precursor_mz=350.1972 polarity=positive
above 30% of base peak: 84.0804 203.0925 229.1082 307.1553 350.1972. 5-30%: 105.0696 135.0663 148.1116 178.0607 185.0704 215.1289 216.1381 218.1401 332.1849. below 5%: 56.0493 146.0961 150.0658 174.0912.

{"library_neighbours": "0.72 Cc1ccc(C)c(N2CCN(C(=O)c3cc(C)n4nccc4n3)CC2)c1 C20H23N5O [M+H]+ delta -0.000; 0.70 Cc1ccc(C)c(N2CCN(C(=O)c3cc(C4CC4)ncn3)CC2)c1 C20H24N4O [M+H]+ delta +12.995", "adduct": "[M+H]+", "formula": "C20H23N5O", "fragments": "307.1553 C18H19N4O+, 229.1082 C12H13N4O+, 218.1401 C11H16N5+, 105.0696 C8H9+, 84.0804 C5H10N+", "diagnostic_ions": "84.0804 = tetrahydropyridinium (piperidine type)", "smiles": "CC(C(=O)N1CCC(Nc2cccn3ncnc23)CC1)c1ccccc1", "name": "2-PHENYL-1-[4-({[1,2,4]TRIAZOLO[1,5-A]PYRIDIN-8-YL}AMINO)PIPERIDIN-1-YL]PROPAN-1-ONE", "instrument": "Orbitrap ID-X", "collision_energy": "NCE 30"}
